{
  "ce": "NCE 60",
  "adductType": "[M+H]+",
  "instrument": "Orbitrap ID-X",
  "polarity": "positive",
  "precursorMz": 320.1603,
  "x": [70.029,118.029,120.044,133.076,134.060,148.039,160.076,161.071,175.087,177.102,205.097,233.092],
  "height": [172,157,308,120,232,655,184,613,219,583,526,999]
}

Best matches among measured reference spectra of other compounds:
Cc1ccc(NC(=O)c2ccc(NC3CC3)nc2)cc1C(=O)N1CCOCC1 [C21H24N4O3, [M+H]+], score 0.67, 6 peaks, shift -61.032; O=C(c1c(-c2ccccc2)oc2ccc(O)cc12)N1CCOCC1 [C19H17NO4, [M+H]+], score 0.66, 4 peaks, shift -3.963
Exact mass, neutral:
319.1532
Possible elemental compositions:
C16H21N3O4 (-0.6 ppm), C11H22ClN7O2 (+2.1 ppm), C16H24ClF2NO (+4.9 ppm); 18 CHNOPSFCl formulas within 5 ppm
Neutral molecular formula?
C16H21N3O4
PRECURSOR_FORMULA:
C16H22N3O4+
Interpreted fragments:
233.092 C12H13N2O3+, 161.071 C9H9N2O+, 148.039 C8H6NO2+
Neutral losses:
C4H9NO (morpholine) to 233.092
Identify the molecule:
3,5-bis(4-morpholinylcarbonyl)phenylamine
Give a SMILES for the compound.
Nc1cc(C(=O)N2CCOCC2)cc(C(=O)N2CCOCC2)c1
